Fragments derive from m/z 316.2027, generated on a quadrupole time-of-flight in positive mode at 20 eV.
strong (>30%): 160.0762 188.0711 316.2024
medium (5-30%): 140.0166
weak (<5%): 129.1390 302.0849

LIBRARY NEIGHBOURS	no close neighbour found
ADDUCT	[M+H]+
CANDIDATE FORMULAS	C18H25N3O2 (+2.4 ppm), C8H26FN9OS (-3.4 ppm), C13H25F4N3O (+6.5 ppm); 18 CHNOPSFCl formulas within 10 ppm
FORMULA	C18H25N3O2
FRAGMENTS	188.0711 C11H10NO2+; 160.0762 C10H10NO+; 129.1390 C7H17N2+
NAME	2-[(2R)-1-{3-[(methylamino)methyl]piperidin-1-yl}-1-oxopropan-2-yl]-2,3-dihydro-1H-isoindol-1-one
SMILES	CNCC1CCCN(C(=O)C(C)N2Cc3ccccc3C2=O)C1
